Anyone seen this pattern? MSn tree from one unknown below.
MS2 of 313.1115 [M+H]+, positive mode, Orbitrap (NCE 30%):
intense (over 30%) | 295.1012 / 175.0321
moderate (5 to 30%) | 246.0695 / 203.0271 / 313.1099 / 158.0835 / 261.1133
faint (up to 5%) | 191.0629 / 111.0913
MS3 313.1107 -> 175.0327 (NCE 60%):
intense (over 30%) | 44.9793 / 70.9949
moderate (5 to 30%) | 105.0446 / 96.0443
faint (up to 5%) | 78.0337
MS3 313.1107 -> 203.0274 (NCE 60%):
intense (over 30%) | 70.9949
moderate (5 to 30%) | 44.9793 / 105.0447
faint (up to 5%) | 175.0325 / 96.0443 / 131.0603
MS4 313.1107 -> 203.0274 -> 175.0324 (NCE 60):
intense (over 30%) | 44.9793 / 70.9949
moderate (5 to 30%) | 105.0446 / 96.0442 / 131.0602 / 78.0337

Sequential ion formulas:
C16H17N4OS+ -(C7H10N2O)-> C9H7N2S+
C16H17N4OS+ -(C6H10N2)-> C10H7N2OS+ -(CO)-> C9H7N2S+
Molecular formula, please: C16H16N4OS. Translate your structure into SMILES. O=C(Cc1csc(-c2ccccn2)n1)NCCn1cccc1.
